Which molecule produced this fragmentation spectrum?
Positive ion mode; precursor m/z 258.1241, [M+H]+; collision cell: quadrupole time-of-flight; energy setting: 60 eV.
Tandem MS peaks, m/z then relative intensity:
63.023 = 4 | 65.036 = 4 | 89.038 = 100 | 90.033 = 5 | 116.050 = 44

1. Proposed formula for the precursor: C14H16N3O2+
2. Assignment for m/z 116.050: C8H6N+
3. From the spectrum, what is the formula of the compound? C14H15N3O2
4. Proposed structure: CC(C)(C)c1noc(=O)n1Cc1ccc(C#N)cc1
